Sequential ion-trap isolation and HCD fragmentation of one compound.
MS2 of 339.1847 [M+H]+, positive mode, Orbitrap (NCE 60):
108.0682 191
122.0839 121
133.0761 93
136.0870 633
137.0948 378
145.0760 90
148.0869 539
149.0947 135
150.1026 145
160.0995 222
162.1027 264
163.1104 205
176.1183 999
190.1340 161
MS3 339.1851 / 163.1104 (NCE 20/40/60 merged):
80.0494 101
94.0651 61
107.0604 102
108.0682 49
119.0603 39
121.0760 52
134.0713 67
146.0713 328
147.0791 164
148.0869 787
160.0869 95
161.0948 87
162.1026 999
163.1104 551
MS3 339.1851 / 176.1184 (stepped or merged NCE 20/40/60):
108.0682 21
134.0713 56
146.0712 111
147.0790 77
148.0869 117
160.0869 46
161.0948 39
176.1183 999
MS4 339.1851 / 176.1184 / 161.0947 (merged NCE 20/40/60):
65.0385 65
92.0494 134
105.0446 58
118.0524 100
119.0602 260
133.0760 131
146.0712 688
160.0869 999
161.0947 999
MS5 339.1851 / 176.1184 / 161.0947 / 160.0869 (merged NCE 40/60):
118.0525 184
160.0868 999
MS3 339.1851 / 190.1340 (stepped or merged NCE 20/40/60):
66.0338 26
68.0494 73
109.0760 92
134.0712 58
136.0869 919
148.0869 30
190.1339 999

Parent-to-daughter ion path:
C16H27N4O2S+, minus C7H14NO2S gives C9H13N3+
C16H27N4O2S+, minus C6H13NO2S gives C10H14N3+, minus CH3 gives C9H11N3+, minus H gives C9H10N3+
C16H27N4O2S+, minus C5H11NO2S gives C11H16N3+
{"formula": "C16H26N4O2S", "smiles": "O=S(=O)(C1CCN(c2ncnc(C)c2C)CC1)N1CCCCC1"}
